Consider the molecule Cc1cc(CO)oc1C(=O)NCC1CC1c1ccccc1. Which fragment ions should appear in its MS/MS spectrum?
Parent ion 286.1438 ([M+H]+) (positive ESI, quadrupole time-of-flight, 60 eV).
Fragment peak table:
Intense (> 30 %) | 91.055
Moderate (5–30 %) | 83.050, 115.055, 116.062, 128.062, 129.069, 139.039
Faint (≤ 5 %) | 65.040, 103.055, 109.028, 127.055, 131.086
